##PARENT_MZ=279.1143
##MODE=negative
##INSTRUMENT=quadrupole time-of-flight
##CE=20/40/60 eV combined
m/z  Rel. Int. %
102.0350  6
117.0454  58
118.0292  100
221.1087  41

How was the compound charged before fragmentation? [M-H]-. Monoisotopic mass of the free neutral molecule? 280.1212. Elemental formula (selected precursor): C17H15N2O2-. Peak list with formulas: 221.1087 C15H13N2-, 118.0292 C7H4NO-, 102.0350 C7H4N-. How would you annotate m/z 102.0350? C7H4N-. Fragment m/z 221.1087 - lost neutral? C2H2O2. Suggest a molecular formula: C17H16N2O2. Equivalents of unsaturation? 11. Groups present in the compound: amide, nitrile, benzene ring. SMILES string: Cc1ccccc1CNC(=O)COc1ccc(C#N)cc1. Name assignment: 2-(4-cyanophenoxy)-N-[(2-methylphenyl)methyl]acetamide.
